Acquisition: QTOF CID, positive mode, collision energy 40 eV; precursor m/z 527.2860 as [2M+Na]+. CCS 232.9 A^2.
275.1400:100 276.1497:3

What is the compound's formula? C13H20N2O3.
